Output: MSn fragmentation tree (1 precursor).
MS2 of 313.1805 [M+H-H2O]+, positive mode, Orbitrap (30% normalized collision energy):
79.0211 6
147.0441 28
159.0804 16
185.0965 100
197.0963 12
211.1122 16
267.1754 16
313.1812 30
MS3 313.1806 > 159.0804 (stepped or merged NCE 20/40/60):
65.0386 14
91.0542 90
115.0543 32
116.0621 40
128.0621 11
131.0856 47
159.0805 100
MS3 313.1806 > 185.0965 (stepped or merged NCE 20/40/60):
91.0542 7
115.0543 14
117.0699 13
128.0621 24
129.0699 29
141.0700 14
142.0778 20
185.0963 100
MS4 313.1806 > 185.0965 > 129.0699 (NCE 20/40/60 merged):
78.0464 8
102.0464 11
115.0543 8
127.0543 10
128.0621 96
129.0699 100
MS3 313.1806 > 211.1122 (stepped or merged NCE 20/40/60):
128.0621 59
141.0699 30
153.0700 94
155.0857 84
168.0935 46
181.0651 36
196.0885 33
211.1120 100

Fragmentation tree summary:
C20H25O3+ -(C9H14O2)-> C11H11O+
C20H25O3+ -(C7H12O2)-> C13H13O+ -(C3H4O)-> C10H9+
C20H25O3+ -(C5H10O2)-> C15H15O+
Chemical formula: C20H26O4. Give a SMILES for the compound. CC(C)(O)c1ccc2c(c1)C(=O)CC1C(C)(C(=O)O)CCCC21C. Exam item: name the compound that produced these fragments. 15-Hydroxy-7-oxodehydroabietic acid.
